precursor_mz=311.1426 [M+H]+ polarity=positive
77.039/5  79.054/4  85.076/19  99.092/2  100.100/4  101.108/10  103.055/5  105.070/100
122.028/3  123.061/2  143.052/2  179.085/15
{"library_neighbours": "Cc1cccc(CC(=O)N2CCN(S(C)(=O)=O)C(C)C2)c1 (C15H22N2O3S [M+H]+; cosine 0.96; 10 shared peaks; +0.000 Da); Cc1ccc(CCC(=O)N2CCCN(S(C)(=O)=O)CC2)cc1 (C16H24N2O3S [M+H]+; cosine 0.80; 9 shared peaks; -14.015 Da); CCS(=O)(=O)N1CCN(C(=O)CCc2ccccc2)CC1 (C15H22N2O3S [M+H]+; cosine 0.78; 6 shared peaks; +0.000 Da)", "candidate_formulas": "C15H22N2O3S (+0.7 ppm), C23H18O (-1.4 ppm), C16H23O4P (+6.2 ppm); 37 CHNOPSFCl formulas within 10 ppm", "formula": "C15H22N2O3S", "precursor_ion": "C15H23N2O3S+", "diagnostic_ions": "77.039 = phenyl", "smiles": "Cc1ccccc1CC(=O)N1CCN(S(C)(=O)=O)C(C)C1", "instrument": "Bruker timsTOF Pro 2", "collision_energy": "40 eV", "ccs": "166.6"}
